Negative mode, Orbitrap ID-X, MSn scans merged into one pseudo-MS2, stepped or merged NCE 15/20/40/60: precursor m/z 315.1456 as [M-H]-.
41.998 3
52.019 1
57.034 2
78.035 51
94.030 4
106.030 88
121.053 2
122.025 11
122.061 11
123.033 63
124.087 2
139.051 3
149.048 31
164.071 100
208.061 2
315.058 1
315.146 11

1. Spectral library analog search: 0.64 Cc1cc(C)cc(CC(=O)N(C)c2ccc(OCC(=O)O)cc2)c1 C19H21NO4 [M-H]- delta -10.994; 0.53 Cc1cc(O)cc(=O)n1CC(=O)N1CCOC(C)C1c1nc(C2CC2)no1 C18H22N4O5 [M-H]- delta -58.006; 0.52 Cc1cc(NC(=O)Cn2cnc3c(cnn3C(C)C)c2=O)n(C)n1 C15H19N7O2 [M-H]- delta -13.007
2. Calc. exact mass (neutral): 316.1535
3. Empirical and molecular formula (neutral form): C16H20N4O3
4. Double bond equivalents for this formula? 9
5. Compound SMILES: C(=O)(Nc1ccc2c(c1)OC(C)(C)O2)Nc1cn(C)nc1CC
6. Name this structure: 1-(2,2-dimethyl-1,3-dioxaindan-5-yl)-3-(3-ethyl-1-methyl-1H-pyrazol-4-yl)urea
